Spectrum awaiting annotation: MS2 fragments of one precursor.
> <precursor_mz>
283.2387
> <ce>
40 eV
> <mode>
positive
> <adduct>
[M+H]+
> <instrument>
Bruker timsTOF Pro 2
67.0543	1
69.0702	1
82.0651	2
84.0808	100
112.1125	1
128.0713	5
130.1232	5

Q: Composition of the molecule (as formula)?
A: C16H30N2O2
Q: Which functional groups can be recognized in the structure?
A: urea; piperidine
Q: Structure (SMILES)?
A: CCOC1CCCN(C(=O)NCC2CCCC(C)C2)C1
